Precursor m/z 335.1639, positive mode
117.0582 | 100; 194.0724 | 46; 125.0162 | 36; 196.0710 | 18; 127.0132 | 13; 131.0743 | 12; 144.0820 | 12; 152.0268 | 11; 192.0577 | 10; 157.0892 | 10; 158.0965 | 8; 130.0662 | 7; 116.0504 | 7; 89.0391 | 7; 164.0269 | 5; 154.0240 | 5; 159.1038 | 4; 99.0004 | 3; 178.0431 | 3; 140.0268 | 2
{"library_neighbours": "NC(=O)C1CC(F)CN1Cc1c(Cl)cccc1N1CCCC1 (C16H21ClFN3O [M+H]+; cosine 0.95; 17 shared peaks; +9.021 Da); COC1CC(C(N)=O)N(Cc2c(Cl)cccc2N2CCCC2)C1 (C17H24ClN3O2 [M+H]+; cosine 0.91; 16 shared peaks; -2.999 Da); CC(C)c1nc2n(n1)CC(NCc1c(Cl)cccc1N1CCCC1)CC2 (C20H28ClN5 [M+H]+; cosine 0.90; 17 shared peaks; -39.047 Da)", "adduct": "[M+H]+", "neutral_mass": "334.1560", "formula": "C17H23ClN4O", "precursor_ion": "C17H24ClN4O+", "smiles": "O=C1NCC2CN(Cc3c(Cl)cccc3N3CCCC3)CCN12", "instrument": "Bruker timsTOF Pro 2", "collision_energy": "60 eV", "ccs": "170.0"}
